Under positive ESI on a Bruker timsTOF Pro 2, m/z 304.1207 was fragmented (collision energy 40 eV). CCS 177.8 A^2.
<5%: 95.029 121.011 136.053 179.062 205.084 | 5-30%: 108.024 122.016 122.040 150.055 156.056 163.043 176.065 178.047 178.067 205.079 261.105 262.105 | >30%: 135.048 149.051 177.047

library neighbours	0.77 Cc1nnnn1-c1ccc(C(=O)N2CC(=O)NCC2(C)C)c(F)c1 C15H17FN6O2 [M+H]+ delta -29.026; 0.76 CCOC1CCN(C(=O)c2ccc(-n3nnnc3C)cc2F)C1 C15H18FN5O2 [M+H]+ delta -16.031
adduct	[M+H]+
neutral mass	303.1132
formula	C14H14FN5O2
smiles	Cc1nnnn1-c1ccc(C(=O)N2C3COCC2C3)c(F)c1
